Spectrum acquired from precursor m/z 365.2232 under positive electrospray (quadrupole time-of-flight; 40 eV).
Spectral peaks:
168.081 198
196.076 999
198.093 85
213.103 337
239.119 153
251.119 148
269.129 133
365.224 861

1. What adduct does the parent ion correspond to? [M+H]+
2. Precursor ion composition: C23H29N2O2+
3. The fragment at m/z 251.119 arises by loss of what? C7H14O
4. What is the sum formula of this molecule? C23H28N2O2
5. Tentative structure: Cc1nc(-c2ccccc2)ccc1C(=O)NC1CCOC2(CCCCC2)C1
6. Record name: 2-methyl-N-{1-oxaspiro[5.5]undecan-4-yl}-6-phenylpyridine-3-carboxamide
